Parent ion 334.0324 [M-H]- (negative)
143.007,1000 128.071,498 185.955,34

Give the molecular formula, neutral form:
C13H15ClFNO4S
Which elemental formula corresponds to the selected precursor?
C13H14ClFNO4S-
Structural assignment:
O=C(O)C1CCCCN1S(=O)(=O)Cc1c(F)cccc1Cl
Molecule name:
1-[(2-chloro-6-fluorophenyl)methanesulfonyl]piperidine-2-carboxylic acid
Instrument:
Bruker timsTOF Pro 2
Collision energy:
40 eV
Collision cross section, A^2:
170.6
